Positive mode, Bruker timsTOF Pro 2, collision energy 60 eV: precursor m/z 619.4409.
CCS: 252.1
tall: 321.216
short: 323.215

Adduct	[2M+Na]+
Formula	C16H30N2O3
